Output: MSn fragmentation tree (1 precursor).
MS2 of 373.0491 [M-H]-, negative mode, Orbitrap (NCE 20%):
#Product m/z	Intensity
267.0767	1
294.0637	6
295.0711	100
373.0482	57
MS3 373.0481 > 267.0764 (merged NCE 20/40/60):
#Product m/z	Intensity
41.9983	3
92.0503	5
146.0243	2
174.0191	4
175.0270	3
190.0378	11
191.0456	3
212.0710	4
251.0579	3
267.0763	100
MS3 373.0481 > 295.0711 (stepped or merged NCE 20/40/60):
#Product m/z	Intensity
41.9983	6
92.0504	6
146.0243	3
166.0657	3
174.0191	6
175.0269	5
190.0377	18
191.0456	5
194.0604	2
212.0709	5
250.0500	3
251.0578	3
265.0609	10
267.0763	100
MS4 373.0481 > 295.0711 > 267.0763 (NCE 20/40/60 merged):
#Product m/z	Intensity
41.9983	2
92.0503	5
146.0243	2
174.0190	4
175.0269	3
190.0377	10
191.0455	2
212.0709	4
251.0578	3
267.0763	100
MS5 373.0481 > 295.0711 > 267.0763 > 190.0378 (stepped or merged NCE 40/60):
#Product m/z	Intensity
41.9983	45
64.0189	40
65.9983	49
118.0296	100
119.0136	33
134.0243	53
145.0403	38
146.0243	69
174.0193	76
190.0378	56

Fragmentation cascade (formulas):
C17H13N2O6S- -(C2H2O3S)-> C15H11N2O3-
C17H13N2O6S- -(CH2O2S)-> C16H11N2O4- -(CO)-> C15H11N2O3- -(C6H5)-> C9H6N2O3-
FORMULA	C17H14N2O6S
SMILES	CS(=O)(=O)Nc1cc2occ(NC=O)c(=O)c2cc1Oc1ccccc1
NAME	Iguratimod
